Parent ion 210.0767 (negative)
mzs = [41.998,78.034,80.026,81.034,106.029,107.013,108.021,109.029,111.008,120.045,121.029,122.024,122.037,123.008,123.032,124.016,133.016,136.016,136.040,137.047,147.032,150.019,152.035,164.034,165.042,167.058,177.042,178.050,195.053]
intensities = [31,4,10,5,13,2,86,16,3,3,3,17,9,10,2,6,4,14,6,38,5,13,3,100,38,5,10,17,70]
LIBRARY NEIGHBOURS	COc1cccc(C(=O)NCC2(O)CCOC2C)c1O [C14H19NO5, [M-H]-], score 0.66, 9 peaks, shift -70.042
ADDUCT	[M-H]-
NEUTRAL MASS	211.0845
CANDIDATE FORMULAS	C8H15F2NOS (-1.3 ppm), C5H14ClN5O2 (+1.8 ppm), C10H13NO4 (-2.3 ppm), C11H14FNS (+4.2 ppm)
FORMULA	C10H13NO4
PRECURSOR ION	C10H12NO4-
FRAGMENTS	195.053 C9H9NO4-; 165.042 C8H7NO3-; 164.034 C8H6NO3-; 137.047 C7H7NO2-; 108.021 C6H4O2-
CLASS	Phenols
SMILES	c1(C(=O)NCCO)ccc(O)c(OC)c1
NAME	Bryonamide B
INSTRUMENT	Orbitrap ID-X
COLLISION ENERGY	NCE 60%
